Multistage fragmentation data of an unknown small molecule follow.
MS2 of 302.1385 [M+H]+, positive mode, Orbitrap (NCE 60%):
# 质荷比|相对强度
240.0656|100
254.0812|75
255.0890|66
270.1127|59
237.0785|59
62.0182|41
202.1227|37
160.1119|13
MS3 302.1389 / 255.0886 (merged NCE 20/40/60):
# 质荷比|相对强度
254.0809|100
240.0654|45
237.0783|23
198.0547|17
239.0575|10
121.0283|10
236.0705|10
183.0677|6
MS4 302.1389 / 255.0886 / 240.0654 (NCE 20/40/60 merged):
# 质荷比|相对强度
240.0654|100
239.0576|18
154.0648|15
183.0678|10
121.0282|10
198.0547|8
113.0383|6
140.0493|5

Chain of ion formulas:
C17H20NO4+, minus C2H7O gives C15H13NO3+, minus CH3 gives C14H10NO3+
Formula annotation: C17H19NO4. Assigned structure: COC(=O)c1c(O)cc(C(C)(C)C)n(-c2ccccc2)c1=O.
